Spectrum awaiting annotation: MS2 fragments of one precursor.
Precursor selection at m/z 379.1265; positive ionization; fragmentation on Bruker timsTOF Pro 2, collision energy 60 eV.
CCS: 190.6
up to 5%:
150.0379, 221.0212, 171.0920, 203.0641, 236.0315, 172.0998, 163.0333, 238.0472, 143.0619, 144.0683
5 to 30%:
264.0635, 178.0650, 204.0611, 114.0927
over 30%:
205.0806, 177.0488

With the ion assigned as [M+H]+, the free molecule has mass 379.1265 - 1.0073 = 378.1192.
formula_candidates=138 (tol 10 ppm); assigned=C17H22N4O2S2; error=+2.1 ppm; rdbe=9
Diagnostic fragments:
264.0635 C12H14N3S2+, loss of C5H9NO2
221.0212 C10H9N2S2+, loss of C7H14N2O2
114.0927 C6H12NO+, loss of C11H11N3OS2
Everything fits CC(Sc1nc(N)c2c3c(sc2n1)CCCC3)C(=O)N1CCOCC1, a C17H22N4O2S2 molecule.
